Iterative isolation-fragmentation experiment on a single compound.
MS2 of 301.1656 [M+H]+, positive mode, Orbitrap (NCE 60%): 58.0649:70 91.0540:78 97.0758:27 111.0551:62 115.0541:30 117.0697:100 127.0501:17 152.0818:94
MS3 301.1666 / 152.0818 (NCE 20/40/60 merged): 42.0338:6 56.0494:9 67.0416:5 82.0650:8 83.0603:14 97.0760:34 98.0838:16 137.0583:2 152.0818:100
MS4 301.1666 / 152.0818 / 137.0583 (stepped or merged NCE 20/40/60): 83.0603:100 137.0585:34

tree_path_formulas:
C16H21N4O2+, minus C9H11NO gives C7H10N3O+, minus CH3 gives C6H7N3O+
FORMULA: C16H20N4O2
SMILES: Cc1nonc1C(=O)N1CCN(C)C(Cc2ccccc2)C1
